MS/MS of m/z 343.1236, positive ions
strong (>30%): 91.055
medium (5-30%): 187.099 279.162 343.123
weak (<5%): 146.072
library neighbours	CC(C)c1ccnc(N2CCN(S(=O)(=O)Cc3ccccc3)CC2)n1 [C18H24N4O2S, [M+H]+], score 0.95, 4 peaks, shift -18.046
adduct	[M+H]+
candidate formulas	C15H25Cl2FO3 (-0.5 ppm), C14H17ClF2N6 (-2.4 ppm), C17H18N4O2S (+3.7 ppm), C19H16F2N2O2 (-4.9 ppm), C12H21F6O2P (-5.9 ppm); 75 CHNOPSFCl formulas within 10 ppm
formula	C17H18N4O2S
fragments	187.099 C10H11N4+; 91.055 C7H7+
diagnostic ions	91.055 = benzyl/tropylium
smiles	N#Cc1ccnc(N2CCN(S(=O)(=O)Cc3ccccc3)CC2)c1
instrument	Bruker timsTOF Pro 2
collision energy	stepped 20/40/60 eV
